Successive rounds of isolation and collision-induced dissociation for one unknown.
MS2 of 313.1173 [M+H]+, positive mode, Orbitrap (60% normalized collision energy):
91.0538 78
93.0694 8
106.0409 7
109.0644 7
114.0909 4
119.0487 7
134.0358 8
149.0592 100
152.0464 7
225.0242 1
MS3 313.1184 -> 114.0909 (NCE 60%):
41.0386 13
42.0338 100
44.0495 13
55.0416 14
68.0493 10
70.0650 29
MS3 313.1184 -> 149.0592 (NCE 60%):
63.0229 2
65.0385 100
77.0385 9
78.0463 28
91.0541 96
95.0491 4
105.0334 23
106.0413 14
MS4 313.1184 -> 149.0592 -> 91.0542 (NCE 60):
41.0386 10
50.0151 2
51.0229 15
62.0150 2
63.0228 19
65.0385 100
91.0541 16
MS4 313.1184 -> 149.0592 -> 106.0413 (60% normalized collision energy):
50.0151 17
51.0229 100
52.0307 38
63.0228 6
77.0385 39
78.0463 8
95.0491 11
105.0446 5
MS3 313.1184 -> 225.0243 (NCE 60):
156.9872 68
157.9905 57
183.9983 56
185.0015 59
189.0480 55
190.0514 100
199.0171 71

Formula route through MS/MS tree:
C17H17N2O4+ -(C8H8N2O2)-> C9H9O2+ -(C2H2O2)-> C7H7+
C17H17N2O4+ -(C8H8N2O2)-> C9H9O2+ -(C2H3O)-> C7H6O+
{"formula": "C17H16N2O4", "smiles": "COc1c(C)cccc1C(=O)Nc1ccc2c(c1)NC(=O)CO2"}
